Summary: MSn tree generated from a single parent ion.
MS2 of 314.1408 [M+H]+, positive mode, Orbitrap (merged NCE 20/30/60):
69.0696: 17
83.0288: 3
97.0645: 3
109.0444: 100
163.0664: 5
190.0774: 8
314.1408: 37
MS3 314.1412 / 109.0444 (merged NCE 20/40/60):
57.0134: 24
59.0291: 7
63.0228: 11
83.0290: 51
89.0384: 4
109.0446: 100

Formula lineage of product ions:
C16H17FN5O+, minus C9H11N5O gives C7H6F+
Formula	C16H16FN5O
Name	5-CYCLOPENTYL-3-{1-[(3-FLUOROPHENYL)METHYL]-1H-1,2,3-TRIAZOL-4-YL}-1,2,4-OXADIAZOLE
Smiles	c1(F)cccc(Cn2cc(-c3noc(C4CCCC4)n3)nn2)c1
